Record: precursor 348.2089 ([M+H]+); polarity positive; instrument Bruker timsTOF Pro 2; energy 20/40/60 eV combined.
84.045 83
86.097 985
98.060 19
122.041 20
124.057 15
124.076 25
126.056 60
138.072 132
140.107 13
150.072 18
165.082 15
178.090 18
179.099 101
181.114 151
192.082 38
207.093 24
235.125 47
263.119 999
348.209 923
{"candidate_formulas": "C10H28F2N7O2P (+1.7 ppm), C19H26FN3O2 (+2.1 ppm), C14H29N5O3S (+7.2 ppm); 29 CHNOPSFCl formulas within 10 ppm", "formula": "C19H26FN3O2", "precursor_ion": "C19H27FN3O2+", "smiles": "CC(C)CN1CC(C(=O)N2CCN(c3ccccc3F)CC2)CC1=O"}
